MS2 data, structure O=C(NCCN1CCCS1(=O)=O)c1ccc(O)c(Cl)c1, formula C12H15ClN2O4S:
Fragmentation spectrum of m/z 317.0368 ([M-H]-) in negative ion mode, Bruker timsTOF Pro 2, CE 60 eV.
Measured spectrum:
125.988 (100)
151.991 (96) "C7H3ClNO-"
182.002 (74) "C8H5ClNO2-"
126.996 (63) "C6H4ClO-"
166.006 (47) "C8H5ClNO-"
170.001 (36) "C7H5ClNO2-"
153.982 (29) "C7H3ClO2-"
91.982 (23) "CH2NO2S-"
196.016 (12) "C9H7ClNO2-"
64.971 (9) "HO2S-"
120.012 (9) "C3H6NO2S-"
63.963 (6) "O2S-"
